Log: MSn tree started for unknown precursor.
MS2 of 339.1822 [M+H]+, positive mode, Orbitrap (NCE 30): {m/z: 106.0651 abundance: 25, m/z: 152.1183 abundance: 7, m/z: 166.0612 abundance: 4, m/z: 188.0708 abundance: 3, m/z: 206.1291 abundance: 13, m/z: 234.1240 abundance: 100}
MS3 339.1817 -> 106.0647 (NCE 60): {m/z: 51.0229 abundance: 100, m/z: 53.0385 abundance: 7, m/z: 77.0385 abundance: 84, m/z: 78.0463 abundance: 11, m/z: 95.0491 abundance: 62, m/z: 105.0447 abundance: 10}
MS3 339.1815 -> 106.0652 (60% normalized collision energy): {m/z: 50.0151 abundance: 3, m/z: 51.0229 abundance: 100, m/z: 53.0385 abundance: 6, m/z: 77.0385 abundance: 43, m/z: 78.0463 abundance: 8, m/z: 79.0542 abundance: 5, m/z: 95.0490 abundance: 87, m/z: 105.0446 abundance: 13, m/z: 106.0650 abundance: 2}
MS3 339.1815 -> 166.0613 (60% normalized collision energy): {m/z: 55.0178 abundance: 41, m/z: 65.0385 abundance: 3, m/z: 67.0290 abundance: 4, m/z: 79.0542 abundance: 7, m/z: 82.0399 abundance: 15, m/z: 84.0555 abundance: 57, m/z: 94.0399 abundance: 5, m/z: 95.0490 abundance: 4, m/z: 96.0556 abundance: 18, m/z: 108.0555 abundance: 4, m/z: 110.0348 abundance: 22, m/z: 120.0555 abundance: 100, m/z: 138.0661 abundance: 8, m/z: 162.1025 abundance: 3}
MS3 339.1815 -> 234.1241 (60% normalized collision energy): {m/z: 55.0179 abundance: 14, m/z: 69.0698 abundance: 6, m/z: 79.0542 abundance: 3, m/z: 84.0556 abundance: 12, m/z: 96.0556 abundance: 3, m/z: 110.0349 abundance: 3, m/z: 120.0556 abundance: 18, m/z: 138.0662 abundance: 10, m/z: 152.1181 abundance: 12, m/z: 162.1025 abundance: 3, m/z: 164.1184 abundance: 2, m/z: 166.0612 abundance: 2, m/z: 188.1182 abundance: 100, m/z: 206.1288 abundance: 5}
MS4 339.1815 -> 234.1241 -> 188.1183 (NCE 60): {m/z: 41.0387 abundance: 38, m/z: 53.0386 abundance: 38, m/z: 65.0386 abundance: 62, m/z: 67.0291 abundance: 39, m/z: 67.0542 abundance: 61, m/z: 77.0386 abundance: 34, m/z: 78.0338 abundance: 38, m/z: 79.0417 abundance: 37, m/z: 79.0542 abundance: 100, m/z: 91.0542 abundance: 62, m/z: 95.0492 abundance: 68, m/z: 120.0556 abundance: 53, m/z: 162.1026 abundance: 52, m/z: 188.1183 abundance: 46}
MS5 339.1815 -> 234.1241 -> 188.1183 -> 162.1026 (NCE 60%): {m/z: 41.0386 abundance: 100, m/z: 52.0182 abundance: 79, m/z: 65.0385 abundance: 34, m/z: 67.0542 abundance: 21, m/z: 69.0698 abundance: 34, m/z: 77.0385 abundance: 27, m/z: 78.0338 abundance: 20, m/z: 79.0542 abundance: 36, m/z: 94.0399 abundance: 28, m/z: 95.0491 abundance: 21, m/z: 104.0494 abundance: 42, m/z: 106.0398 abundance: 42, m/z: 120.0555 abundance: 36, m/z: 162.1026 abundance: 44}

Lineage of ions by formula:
C19H23N4O2+ -(C12H15N3O2)-> C7H8N+
C19H23N4O2+ -(C12H15N3O2)-> C7H8N+
C19H23N4O2+ -(C12H15N)-> C7H8N3O2+
C19H23N4O2+ -(C7H7N)-> C12H16N3O2+ -(CH2O2)-> C11H14N3+ -(C2H2)-> C9H12N3+
Proposed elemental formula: C19H22N4O2
Please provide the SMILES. C1(=O)CC(C(=O)Nc2cc(C3CCCC3)[nH]n2)CN1c1ccccc1
What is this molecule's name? N-(5-cyclopentyl-1H-pyrazol-3-yl)-5-oxo-1-phenylpyrrolidine-3-carboxamide
